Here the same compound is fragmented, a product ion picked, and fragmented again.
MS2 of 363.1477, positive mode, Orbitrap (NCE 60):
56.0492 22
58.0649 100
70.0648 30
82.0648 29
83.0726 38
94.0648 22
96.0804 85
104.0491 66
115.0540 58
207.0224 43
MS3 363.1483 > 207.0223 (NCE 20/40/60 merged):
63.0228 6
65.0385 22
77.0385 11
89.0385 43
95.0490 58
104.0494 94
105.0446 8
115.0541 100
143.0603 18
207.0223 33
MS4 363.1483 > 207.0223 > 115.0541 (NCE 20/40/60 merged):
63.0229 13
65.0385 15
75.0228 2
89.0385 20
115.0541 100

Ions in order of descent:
C17H23N4O3S+ -(C8H16N2O)-> C9H7N2O2S+
Precursor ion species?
[M+H]+
Identify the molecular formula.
C17H22N4O3S
Structure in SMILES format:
CN1CCC2OCCN(S(=O)(=O)c3cnn(-c4ccccc4)c3)C2C1
